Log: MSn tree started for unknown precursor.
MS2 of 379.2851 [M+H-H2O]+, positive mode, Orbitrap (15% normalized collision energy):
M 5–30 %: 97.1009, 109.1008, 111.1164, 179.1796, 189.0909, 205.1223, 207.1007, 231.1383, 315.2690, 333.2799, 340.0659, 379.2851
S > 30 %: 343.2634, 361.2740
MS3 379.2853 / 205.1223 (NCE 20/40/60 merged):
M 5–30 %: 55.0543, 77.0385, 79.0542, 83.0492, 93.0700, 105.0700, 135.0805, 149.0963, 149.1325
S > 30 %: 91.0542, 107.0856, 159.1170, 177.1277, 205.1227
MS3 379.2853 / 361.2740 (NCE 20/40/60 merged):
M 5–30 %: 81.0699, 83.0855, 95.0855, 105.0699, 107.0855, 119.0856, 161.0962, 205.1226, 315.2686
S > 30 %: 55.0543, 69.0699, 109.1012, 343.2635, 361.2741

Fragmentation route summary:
C23H39O4+, minus C10H22O2 gives C13H17O2+
C23H39O4+, minus H2O gives C23H37O3+
{"formula": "C23H40O5", "smiles": "CCC(C)CC(C)CC(CO)CC(C)C=C(C)C=C(CC(C)C(=O)O)C(=O)O", "name": "Radiclonic acid"}
